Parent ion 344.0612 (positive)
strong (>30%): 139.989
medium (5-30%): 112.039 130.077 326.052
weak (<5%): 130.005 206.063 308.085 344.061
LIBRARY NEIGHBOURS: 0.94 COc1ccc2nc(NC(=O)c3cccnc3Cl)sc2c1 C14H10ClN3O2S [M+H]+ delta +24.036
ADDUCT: [M+H]+
CANDIDATE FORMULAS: C17H14ClN3OS (-2.0 ppm), C8H13F4NO9 (+3.7 ppm), C10H5F4N9O (-4.1 ppm); 50 CHNOPSFCl formulas within 5 ppm
FORMULA: C17H14ClN3OS
FRAGMENTS: 326.052 C17H13ClN3S+; 308.085 C17H14N3OS+; 139.989 C6H3ClNO+
SMILES: Cc1ccc(-c2csc(NC(=O)c3cccnc3Cl)n2)c(C)c1
INSTRUMENT: Orbitrap ID-X
COLLISION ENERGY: NCE 45%
